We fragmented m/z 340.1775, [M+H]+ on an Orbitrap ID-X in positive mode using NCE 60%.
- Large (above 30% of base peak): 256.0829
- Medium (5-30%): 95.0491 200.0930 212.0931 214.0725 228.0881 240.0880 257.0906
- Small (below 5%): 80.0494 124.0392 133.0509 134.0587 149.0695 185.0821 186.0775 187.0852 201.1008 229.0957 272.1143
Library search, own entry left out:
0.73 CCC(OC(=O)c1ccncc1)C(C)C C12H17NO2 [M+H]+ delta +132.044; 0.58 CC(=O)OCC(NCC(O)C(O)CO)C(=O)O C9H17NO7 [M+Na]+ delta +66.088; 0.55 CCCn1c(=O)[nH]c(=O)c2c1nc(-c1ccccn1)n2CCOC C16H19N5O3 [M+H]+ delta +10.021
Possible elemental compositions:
C15H22FN5O3 (-1.3 ppm), C18H21N5O2 (+2.1 ppm), C16H26N3O3P (-2.8 ppm), C10H25N7O4S (+4.0 ppm); 17 CHNOPSFCl formulas within 5 ppm
Suggest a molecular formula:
C18H21N5O2
MS2 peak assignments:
257.0906 C12H11N5O2+, 256.0829 C12H10N5O2+, 212.0931 C11H10N5+
Compound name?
N-[3-(cyclopentyloxy)-4-methoxyphenyl]-9-methyl-9H-purin-6-amine
Predicted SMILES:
COc1ccc(Nc2ncnc3c2ncn3C)cc1OC1CCCC1
